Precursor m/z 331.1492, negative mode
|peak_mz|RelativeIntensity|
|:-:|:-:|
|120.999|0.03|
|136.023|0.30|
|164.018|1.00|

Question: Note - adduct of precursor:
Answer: [M-H]-
Question: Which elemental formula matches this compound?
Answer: C18H24N2O2S
Question: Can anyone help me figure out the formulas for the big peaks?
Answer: 164.018 C8H6NOS-; 136.023 C7H6NS-
Question: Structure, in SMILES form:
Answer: Cc1cc(SC2CCCCC2)ccc1NC(=O)C1CCC(=O)N1
Question: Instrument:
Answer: Bruker timsTOF Pro 2
Question: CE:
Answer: 60 eV
Question: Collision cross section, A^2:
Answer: 202.2
